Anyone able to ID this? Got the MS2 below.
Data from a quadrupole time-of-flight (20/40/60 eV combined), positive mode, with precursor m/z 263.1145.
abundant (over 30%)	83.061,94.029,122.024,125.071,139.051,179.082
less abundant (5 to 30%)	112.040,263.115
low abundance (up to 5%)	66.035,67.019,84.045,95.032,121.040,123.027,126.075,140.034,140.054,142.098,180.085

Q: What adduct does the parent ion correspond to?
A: [M+H]+
Q: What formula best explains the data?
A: C12H14N4O3
Q: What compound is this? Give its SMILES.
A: Cc1nc(C(C)(C)NC(=O)c2ncccc2O)no1
